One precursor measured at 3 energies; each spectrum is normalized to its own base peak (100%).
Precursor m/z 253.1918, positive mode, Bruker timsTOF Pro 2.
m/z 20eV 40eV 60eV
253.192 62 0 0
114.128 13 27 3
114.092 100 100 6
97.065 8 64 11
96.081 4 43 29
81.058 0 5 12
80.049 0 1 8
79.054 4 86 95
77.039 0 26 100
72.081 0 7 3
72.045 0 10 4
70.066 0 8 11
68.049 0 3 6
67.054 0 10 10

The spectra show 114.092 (C6H12NO+) as the strongest signal at low energy, with 77.039 (C6H5+) taking its place at high energy.
- How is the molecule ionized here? [M+H]+
- Assign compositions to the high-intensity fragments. 114.128 C7H16N+, 114.092 C6H12NO+, 97.065 C6H9O+, 96.081 C6H10N+, 81.058 C5H7N+, 79.054 C6H7+, 77.039 C6H5+, 72.045 C3H6NO+
- Give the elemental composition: C14H24N2O2
- Please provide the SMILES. CCCC1(CNC(=O)NC2CC3CCC2O3)CC1
